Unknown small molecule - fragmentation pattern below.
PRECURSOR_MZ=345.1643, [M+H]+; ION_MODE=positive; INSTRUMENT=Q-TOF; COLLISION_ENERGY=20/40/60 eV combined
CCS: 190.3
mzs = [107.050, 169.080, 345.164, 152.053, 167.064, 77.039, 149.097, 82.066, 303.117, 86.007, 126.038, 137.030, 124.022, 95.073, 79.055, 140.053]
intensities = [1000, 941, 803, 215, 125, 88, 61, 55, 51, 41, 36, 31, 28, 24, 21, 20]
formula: C19H24N2O2S
groups: amide; benzene ring; piperidine; thiazole
smiles: CC(C)Oc1ccc(CC(=O)N2CCC(c3nccs3)CC2)cc1
